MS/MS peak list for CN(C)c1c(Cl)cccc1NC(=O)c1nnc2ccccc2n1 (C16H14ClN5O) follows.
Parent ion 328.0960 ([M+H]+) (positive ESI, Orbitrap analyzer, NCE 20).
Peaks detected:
132.056 22 C7H6N3+
146.071 3
160.050 9 C8H6N3O+
167.037 8 C8H8ClN2+
168.045 5
169.053 44 C8H10ClN2+
197.048 12 C9H10ClN2O+
295.062 3 C15H10ClN5+
310.086 31 C16H13ClN5+
328.096 100 C16H15ClN5O+
